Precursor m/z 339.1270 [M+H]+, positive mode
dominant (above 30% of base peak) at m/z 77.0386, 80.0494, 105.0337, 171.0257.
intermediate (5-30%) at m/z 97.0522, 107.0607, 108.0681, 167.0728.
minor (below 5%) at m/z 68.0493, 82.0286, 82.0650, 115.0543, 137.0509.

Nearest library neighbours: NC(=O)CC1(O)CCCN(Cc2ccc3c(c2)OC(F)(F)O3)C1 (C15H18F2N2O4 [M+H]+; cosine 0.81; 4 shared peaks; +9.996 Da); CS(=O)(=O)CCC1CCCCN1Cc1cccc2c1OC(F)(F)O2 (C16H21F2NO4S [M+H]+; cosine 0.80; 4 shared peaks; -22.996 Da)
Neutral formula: C15H16F2N4O3
What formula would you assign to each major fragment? 171.0257 C8H5F2O2+; 107.0607 C6H7N2+; 105.0337 C7H5O+; 80.0494 C5H6N+; 77.0386 C6H5+
What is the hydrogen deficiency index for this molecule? 9
Which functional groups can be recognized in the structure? methoxy, tertiary amine, benzene ring, pyrrolidine
Library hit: 4-[(3S,4S)-1-[(2,2-difluoro-1,3-dioxaindan-4-yl)methyl]-4-methoxypyrrolidin-3-yl]-1H-1,2,3-triazole
Give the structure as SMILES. n1nc(C2CN(Cc3cccc4c3OC(F)(F)O4)CC2OC)c[nH]1
MS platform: Bruker timsTOF Pro 2
Collision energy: 60 eV
CCS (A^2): 171.3
